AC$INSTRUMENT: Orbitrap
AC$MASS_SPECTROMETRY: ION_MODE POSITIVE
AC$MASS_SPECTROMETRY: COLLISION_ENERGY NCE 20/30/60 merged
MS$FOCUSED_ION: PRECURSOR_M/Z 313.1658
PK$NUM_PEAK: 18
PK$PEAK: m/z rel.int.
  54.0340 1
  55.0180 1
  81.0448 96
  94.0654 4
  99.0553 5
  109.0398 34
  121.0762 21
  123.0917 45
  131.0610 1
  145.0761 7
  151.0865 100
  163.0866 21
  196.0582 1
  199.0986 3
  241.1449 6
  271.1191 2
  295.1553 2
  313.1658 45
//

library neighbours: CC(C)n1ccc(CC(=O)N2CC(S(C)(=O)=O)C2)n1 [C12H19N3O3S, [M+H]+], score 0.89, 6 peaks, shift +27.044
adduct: [M+H]+
formula: C17H20N4O2
fragments: 151.0865 C8H11N2O+; 123.0917 C7H11N2+; 81.0448 C4H5N2+
groups: amide; lactam; benzene ring; pyrazole
smiles: CC(C)n1ccc(CC(=O)N2CCC(=O)Nc3ccccc32)n1
